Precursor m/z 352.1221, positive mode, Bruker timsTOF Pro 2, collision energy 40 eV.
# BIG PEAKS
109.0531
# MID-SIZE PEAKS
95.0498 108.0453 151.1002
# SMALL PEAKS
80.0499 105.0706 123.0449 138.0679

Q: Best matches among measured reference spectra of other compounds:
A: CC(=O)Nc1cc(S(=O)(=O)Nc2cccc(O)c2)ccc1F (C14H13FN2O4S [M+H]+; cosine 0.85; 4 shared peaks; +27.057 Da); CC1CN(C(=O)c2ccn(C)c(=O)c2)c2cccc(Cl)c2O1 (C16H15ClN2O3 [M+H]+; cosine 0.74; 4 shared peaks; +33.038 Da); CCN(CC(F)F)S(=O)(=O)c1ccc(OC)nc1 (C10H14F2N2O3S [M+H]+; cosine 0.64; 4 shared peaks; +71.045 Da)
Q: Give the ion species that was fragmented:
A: [M+H]+
Q: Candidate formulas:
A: C14H23Cl2F4N (+1.3 ppm), C18H23ClNO2P (-1.9 ppm), C17H21NO5S (+2.2 ppm), C10H16ClF2N9O (+3.9 ppm); 79 CHNOPSFCl formulas within 10 ppm
Q: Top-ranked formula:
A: C17H21NO5S
Q: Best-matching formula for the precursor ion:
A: C17H22NO5S+
Q: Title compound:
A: 2,5-dimethoxy-N-(2-propoxyphenyl)benzene-1-sulfonamide
Q: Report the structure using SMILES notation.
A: c1(NS(=O)(=O)c2cc(OC)ccc2OC)ccccc1OCCC
